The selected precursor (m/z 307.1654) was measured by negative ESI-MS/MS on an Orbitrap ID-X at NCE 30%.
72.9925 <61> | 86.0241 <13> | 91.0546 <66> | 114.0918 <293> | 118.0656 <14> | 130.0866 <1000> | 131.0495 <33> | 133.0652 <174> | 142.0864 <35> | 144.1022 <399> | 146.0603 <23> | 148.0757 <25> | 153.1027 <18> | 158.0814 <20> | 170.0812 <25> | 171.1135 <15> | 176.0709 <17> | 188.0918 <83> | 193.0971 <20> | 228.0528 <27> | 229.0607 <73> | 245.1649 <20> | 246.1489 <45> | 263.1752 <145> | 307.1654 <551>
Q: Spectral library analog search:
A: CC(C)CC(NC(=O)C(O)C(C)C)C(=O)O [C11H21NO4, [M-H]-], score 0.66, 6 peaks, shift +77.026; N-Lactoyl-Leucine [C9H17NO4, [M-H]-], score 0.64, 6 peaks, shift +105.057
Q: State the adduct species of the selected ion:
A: [M-H]-
Q: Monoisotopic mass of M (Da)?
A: 308.1736
Q: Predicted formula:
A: C16H24N2O4
Q: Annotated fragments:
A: 263.1752 C15H23N2O2-, 144.1022 C7H14NO2-, 133.0652 C9H9O-, 130.0866 C6H12NO2-, 114.0918 C6H12NO-
Q: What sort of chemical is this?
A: Organic acids and derivatives > Peptidomimetics > Hybrid peptides
Q: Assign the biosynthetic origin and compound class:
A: Amino acids and Peptides; Small peptides; Dipeptides
Q: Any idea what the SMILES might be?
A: CC(C)CC(NC(=O)C(O)C(N)Cc1ccccc1)C(=O)O
Q: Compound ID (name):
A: Bestatin
Q: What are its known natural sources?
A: Streptomyces olivoreticuli, Streptomyces abikoensis
